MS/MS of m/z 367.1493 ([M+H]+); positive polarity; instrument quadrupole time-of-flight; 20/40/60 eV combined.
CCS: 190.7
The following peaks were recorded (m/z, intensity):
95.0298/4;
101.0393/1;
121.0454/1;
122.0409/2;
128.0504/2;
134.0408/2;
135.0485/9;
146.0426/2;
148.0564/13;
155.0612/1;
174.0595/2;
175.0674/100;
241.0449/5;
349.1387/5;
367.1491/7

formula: C18H23FN2O3S
smiles: c1cn(-c2ccc(F)cc2)nc1CS(=O)(=O)CC(O)C1CCCCC1
